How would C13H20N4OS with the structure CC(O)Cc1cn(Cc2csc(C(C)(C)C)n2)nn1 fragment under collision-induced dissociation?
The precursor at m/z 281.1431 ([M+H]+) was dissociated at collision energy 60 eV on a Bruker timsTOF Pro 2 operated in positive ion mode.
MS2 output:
Peak,Peak m/z,relative abundance
1,70.9959,100
2,85.0109,5
3,98.0065,100
4,112.0223,11
5,154.0698,3
